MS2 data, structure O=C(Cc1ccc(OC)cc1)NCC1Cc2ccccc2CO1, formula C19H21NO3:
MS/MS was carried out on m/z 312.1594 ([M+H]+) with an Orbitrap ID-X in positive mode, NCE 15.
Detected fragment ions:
312.1594/100 C19H22NO3+, 294.1490/9 C19H20NO2+, 164.1069/83 C10H14NO+, 150.0913/3 C9H12NO+, 146.0963/10 C10H12N+, 129.0698/5 C10H9+, 121.0649/7 C8H9O+
